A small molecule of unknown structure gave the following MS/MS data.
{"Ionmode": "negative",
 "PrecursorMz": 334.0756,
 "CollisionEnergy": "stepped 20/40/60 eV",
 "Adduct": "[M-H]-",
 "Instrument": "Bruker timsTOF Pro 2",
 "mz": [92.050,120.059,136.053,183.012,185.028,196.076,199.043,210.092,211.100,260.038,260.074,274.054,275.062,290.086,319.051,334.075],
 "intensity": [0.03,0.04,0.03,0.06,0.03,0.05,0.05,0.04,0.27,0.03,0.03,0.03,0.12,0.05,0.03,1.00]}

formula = C16H17NO5S
smiles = CCc1cc(S(=O)(=O)Nc2cccc(C(=O)O)c2)ccc1OC
